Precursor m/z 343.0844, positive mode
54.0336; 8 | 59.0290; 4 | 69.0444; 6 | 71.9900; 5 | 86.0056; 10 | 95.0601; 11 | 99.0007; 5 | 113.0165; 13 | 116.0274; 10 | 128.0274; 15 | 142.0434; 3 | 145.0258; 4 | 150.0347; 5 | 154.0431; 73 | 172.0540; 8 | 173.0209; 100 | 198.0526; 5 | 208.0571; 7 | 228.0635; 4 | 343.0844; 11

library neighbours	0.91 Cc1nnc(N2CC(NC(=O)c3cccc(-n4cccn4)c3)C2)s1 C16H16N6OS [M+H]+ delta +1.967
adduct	[M+H]+
neutral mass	342.0762
candidate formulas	C15H18O7S (-0.6 ppm), C15H19Cl2F3O (+1.8 ppm), C14H13F3N4OS (+2.7 ppm), C15H16ClFN2O4 (-3.3 ppm); 49 CHNOPSFCl formulas within 5 ppm
formula	C14H13F3N4OS
fragments	208.0571 C11H8F2NO+; 173.0209 C8H4F3O+; 154.0431 C6H8N3S+; 128.0274 C4H6N3S+; 116.0274 C3H6N3S+; 113.0165 C4H5N2S+; 69.0444 C3H5N2+; 54.0336 C3H4N+
rdbe	9
smiles	Cc1nnc(N2CC(NC(=O)c3ccccc3C(F)(F)F)C2)s1
name	N-[1-(5-Methyl-1,3,4-thiadiazol-2-yl)azetidin-3-yl]-2-(trifluoromethyl)benzamide
instrument	Orbitrap ID-X
collision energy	NCE 45
